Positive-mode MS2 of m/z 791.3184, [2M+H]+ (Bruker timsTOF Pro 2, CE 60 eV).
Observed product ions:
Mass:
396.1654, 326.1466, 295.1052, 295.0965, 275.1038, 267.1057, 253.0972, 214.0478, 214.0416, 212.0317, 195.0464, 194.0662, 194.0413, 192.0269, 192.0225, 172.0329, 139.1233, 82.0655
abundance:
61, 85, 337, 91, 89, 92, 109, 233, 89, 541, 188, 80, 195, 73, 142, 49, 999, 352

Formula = C18H20F3N5O2
Fragments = 139.1233 C8H15N2+; 82.0655 C5H8N+
Groups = amide, benzene ring, piperidine, trifluoromethyl
Smiles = CC(=O)N(C)C1CCN(C(=O)c2cn(-c3ccccc3C(F)(F)F)nn2)CC1
Name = N-methyl-N-(1-{1-[2-(trifluoromethyl)phenyl]-1H-1,2,3-triazole-4-carbonyl}piperidin-4-yl)acetamide
